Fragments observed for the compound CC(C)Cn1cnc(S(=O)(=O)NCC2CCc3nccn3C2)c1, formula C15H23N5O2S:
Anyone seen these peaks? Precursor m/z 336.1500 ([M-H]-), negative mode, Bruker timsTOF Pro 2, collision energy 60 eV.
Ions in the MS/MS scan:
big peaks at m/z 80.0386 123.0924 121.0774.
mid-size peaks at m/z 146.0068 123.0976 202.0683 146.0009 63.9634 77.9644 81.0464 94.0401 105.0475.
CCS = 188.1
